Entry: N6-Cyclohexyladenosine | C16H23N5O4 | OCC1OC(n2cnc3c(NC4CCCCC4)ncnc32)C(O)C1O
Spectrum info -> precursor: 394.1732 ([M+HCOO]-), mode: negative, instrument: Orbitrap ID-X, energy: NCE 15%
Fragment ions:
**Major** 44.9978	216.1251
**Moderate** 348.1678	394.1729
